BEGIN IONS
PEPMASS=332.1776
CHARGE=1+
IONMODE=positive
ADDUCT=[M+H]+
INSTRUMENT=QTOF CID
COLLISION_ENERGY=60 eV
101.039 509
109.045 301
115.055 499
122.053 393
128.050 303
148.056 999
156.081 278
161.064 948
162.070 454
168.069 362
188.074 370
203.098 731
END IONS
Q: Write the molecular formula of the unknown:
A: C18H22FN3O2
Q: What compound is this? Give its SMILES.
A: c1(-n2cc(C)cn2)ccc(C(C)NC(=O)C2CCOCC2)cc1F
Q: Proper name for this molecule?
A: N-{1-[3-fluoro-4-(4-methyl-1H-pyrazol-1-yl)phenyl]ethyl}oxane-4-carboxamide
